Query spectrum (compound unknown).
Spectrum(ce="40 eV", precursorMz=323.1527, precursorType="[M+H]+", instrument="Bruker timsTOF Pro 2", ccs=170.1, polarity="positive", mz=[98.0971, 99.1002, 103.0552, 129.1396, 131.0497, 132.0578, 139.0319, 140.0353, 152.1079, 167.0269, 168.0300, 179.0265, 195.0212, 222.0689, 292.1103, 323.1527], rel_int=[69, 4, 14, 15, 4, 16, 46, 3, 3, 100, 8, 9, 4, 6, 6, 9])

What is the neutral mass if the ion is [M+H]+? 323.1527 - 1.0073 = 322.1454 Da.
Mass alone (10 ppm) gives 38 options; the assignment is C17H23ClN2O2, error +1.9 ppm, RDBE 7.
Fragment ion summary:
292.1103 C16H19ClNO2+, loss of methylamine (CH5N)
222.0689 C12H13ClNO+, loss of C5H11NO
179.0265 C10H8ClO+, loss of C7H16N2O
167.0269 C9H8ClO+, loss of C8H16N2O
139.0319 C8H8Cl+, loss of C9H16N2O2
131.0497 C9H7O+, loss of C8H17ClN2O
129.1396 C7H17N2+, loss of C10H7ClO2
103.0552 C8H7+, loss of C9H17ClN2O2
98.0971 C6H12N+, loss of C11H12ClNO2
Fragment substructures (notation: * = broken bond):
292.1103 *CC1CCCN(C(=O)C2COc3ccc(Cl)cc3C2)C1
167.0269 *C1COc2ccc(Cl)cc2C1
131.0497 *c1ccc2c(c1)CC(*)CO2
129.1396 *N1CCCC(CNC)C1
The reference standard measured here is {[1-(6-chloro-3,4-dihydro-2H-1-benzopyran-3-carbonyl)piperidin-3-yl]methyl}(methyl)amine, C17H23ClN2O2, CNCC1CCCN(C(=O)C2COc3ccc(Cl)cc3C2)C1.
No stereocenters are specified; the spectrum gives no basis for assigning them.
